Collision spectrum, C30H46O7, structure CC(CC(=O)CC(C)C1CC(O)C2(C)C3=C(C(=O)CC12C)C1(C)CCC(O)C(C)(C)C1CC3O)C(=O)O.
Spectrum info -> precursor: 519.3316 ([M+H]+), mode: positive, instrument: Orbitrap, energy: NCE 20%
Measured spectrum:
(501.3205, 999) (483.3101, 823) (465.2997, 272) (371.2209, 234) (235.1324, 116) (335.2374, 93) (447.2885, 92) (389.2338, 91)
